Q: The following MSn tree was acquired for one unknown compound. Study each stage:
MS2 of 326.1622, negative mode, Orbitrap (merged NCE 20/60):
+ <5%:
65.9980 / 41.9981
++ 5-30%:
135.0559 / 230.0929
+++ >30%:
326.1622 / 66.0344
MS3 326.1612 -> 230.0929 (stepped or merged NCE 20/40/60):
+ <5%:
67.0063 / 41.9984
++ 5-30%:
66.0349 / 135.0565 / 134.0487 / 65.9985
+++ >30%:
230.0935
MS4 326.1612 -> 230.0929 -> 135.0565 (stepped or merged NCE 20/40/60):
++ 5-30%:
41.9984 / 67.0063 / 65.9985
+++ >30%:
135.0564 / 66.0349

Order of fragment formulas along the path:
C17H20N5O2- -(C5H8N2)-> C12H12N3O2- -(C5H5NO)-> C7H7N2O-
adduct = [M-H]-
formula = C17H21N5O2
smiles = Cn1cc(CC2CCN(C(=O)c3cc(=O)[nH]c(C4CC4)n3)C2)cn1
name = 2-cyclopropyl-6-{3-[(1-methyl-1H-pyrazol-4-yl)methyl]pyrrolidine-1-carbonyl}-3,4-dihydropyrimidin-4-one
